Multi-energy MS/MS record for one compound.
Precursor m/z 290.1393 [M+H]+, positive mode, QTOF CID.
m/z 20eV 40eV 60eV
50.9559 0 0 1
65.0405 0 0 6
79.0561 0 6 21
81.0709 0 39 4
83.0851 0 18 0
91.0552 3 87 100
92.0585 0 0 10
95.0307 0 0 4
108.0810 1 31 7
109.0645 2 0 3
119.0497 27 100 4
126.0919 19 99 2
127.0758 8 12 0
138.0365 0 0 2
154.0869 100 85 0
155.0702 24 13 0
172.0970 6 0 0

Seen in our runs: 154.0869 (C8H12NO2+) tops the low-energy scan, 91.0552 (C7H7+) tops the high-energy scan.
- Assign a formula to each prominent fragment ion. 155.0702 C8H11O3+; 154.0869 C8H12NO2+; 127.0758 C7H11O2+; 126.0919 C7H12NO+; 119.0497 C8H7O+; 108.0810 C7H10N+; 91.0552 C7H7+; 83.0851 C6H11+
- Elemental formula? C16H19NO4
- Tentative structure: O=C(O)C1CCCCC1C(=O)NC1COc2ccccc21
